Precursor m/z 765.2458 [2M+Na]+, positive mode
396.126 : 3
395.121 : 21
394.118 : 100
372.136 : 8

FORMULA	C19H18FN3O4
RDBE	12
INSTRUMENT	Bruker timsTOF Pro 2
COLLISION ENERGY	40 eV
CCS	261.3
